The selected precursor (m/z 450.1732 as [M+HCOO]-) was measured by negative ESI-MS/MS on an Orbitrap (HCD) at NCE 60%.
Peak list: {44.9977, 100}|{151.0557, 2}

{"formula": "C22H25F2NO4", "class": "Organoheterocyclic compounds > Benzopyrans > 1-benzopyrans", "name": "Levonebivolol", "smiles": "OC(CNCC(O)C1CCc2cc(F)ccc2O1)C1CCc2cc(F)ccc2O1"}
